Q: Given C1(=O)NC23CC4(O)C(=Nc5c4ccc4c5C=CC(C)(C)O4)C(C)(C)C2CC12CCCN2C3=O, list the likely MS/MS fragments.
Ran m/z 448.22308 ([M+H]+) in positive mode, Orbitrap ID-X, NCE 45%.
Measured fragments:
HIGH [30-100%]: 165.06610, 214.08661, 380.16050, 385.19125, 430.21258 | MID [5-30%]: 84.08071, 152.05807, 167.08181, 199.06285, 212.07101, 215.09445, 227.09443, 357.15978, 364.12951, 379.15273, 400.16561, 402.21781, 403.20209, 415.18874, 448.22289
